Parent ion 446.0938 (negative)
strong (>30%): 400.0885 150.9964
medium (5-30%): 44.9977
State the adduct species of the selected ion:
[M+HCOO]-
Best-fit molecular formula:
C20H20ClN3O2S
Structure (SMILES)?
O=C(NCCn1cnc2ccsc2c1=O)C1(c2ccc(Cl)cc2)CCCC1
MS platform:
Orbitrap ID-X
Which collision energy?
NCE 15
